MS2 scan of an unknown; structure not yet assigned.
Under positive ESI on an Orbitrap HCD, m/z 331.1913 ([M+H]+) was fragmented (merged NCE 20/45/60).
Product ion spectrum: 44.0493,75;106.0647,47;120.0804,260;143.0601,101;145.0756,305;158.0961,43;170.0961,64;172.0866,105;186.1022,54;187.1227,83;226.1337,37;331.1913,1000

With [M+H]+ as the ion type, we get M = 331.1913 - 1.0073 = 330.1840.
How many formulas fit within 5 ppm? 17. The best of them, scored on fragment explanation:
C11H20F2N10 -0.1 ppm, 78%
C13H26N6O2S +0.7 ppm, 33%
C21H22N4 -1.3 ppm, 100%
C8H21F3N10O -3.5 ppm, 53%
C18H23FN4O -4.7 ppm, 100%
Rather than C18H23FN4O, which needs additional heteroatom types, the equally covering C21H22N4 is selected (-1.3 ppm, RDBE 13).
Can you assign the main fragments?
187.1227 C12H15N2+, loss of C9H8N2
172.0866 C10H10N3+, loss of C11H13N
170.0961 C12H12N+, loss of C9H11N3
145.0756 C9H9N2+, loss of C12H14N2
143.0601 C9H7N2+, loss of C12H16N2
120.0804 C8H10N+, loss of C13H13N3
44.0493 C2H6N+, loss of C19H17N3
Which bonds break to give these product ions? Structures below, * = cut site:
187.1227 *N1CC2CN(c3ccccc3)CC2C1
170.0961 *CC1CN(c2ccccc2)CC1C*
145.0756 *c1nc2ccccc2nc1C
143.0601 *c1nc2ccccc2nc1C
Correct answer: Cc1nc2ccccc2nc1N1CC2CN(c3ccccc3)CC2C1 with formula C21H22N4
